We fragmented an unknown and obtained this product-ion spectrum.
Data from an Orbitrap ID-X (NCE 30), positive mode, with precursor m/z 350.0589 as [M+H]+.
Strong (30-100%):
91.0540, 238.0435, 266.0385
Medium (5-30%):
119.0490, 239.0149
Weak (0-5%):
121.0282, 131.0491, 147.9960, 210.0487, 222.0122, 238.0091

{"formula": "C17H13ClFNO4", "smiles": "C#CCOC(=O)C(C)Oc1ccc(Oc2ncc(Cl)cc2F)cc1", "name": "Clodinafop-Propargyl"}
